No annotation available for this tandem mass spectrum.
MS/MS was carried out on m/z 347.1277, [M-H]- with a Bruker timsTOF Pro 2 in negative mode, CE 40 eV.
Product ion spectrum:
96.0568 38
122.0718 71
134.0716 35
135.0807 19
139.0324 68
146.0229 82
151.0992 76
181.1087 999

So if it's [M-H]-, the molecule itself is 347.1277 + 1.0073 = 348.1350 Da.
Note: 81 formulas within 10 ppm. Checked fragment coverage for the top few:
C16H21N4O3P -0.4 ppm, 100%
C17H21ClN4O2 -0.9 ppm, 100%
C15H17FN6O3 +1.0 ppm, 100%
C13H19F3N6S +1.7 ppm, 100%
C12H18F2N6O4 -2.2 ppm, 100%
Fragments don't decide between C17H21ClN4O2 and C16H21N4O3P here. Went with C17H21ClN4O2 (-0.9 ppm, RDBE 9).
Fragment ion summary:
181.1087 C8H13N4O-, loss of C9H7ClO
151.0992 C7H11N4-, loss of C10H9ClO2
139.0324 C8H8Cl-, loss of C9H12N4O2
134.0716 C7H8N3-, loss of C10H12ClNO2
122.0718 C6H8N3-, loss of C11H12ClNO2
96.0568 C4H6N3-, loss of C13H14ClNO2
Interpreted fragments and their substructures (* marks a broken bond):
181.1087 *NCC1CCOC1c1nnc(C)[nH]1
139.0324 *Cc1c(C)cccc1Cl
96.0568 *C(*)c1nnc(C)[nH]1
Pretty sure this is 2-(2-chloro-6-methylphenyl)-N-{[(2S,3S)-2-(5-methyl-4H-1,2,4-triazol-3-yl)oxolan-3-yl]methyl}acetamide, C17H21ClN4O2, SMILES Cc1nnc(C2OCCC2CNC(=O)Cc2c(C)cccc2Cl)[nH]1.
